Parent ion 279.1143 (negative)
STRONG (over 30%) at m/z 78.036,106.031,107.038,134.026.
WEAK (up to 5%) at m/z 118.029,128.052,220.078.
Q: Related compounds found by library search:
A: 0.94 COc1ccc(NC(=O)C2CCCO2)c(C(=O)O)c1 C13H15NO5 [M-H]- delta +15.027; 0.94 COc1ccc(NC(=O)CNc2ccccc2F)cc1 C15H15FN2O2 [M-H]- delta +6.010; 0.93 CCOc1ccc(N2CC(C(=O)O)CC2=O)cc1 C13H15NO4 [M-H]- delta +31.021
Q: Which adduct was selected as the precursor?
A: [M-H]-
Q: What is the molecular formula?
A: C17H16N2O2
Q: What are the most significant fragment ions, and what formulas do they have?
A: 134.026 C7H4NO2-; 107.038 C6H5NO-; 106.031 C6H4NO-; 78.036 C5H4N-
Q: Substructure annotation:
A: amide, methoxy, aniline nitrogen, benzene ring, alkyne
Q: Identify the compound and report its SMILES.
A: C#Cc1cccc(NCC(=O)Nc2ccc(OC)cc2)c1
Q: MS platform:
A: Bruker timsTOF Pro 2
Q: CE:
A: 60 eV
Q: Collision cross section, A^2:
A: 174.5
